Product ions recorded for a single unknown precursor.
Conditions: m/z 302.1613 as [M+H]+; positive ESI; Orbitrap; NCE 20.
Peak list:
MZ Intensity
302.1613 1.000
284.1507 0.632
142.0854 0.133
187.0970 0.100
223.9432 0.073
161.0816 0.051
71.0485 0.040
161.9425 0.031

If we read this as [M+H]+, the neutral should be 302.1613 - 1.0073 = 301.1540 Da.
12 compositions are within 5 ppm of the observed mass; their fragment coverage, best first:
C15H19N5O2 +0.5 ppm, 86%
C14H23NO6 +4.9 ppm, 74%
C12H20FN5O3 -3.3 ppm, 72%
Given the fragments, C15H19N5O2 is the most plausible formula (+0.5 ppm; RDBE 9).
Subformula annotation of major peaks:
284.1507 C15H18N5O+, loss of water (H2O)
187.0970 C10H11N4+, loss of C5H9NO2
161.0816 C8H9N4+, loss of C7H11NO2
71.0485 C4H7O+, loss of C11H13N5O
Structure: c1nc(NCCNC(=O)C2CCCO2)cc(-n2cccc2)n1 (C15H19N5O2).
